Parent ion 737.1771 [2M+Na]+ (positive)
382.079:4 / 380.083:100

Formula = C21H15N3OS
Fragments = 380.083 C21H15N3NaOS+
Instrument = Bruker timsTOF Pro 2
Collision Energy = 40 eV
Ccs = 272.4
